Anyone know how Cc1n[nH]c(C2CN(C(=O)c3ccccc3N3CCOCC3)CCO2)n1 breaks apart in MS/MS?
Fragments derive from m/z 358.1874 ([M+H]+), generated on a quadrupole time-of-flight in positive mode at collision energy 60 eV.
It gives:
77.0390 (int. 36),
91.0547 (int. 79),
105.0340 (int. 57),
105.0705 (int. 15),
115.0544 (int. 51),
117.0576 (int. 100),
117.0708 (int. 26),
118.0653 (int. 45),
127.0545 (int. 17),
128.0495 (int. 16),
132.0448 (int. 30),
132.0810 (int. 72),
143.0732 (int. 42),
144.0809 (int. 81),
146.0605 (int. 46),
160.0760 (int. 72)
CCS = 176.8
